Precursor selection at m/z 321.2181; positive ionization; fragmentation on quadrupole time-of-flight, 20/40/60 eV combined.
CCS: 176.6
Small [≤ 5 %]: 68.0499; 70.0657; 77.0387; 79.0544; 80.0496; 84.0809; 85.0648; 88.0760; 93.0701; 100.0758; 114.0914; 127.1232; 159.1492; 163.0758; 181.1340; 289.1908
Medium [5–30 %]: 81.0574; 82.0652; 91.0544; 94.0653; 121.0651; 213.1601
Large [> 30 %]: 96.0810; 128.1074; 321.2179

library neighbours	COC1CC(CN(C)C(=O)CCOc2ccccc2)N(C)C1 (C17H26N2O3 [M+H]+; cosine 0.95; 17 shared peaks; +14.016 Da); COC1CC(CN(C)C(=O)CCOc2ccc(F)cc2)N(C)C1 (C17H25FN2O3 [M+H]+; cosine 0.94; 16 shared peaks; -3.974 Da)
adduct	[M+H]+
formula	C18H28N2O3
fragments	213.1601 C11H21N2O2+; 128.1074 C7H14NO+; 121.0651 C8H9O+; 96.0810 C6H10N+; 94.0653 C6H8N+; 91.0544 C7H7+; 82.0652 C5H8N+; 81.0574 C5H7N+
smiles	c1(C)cccc(OCCC(=O)N(C)CC2CC(OC)CN2C)c1
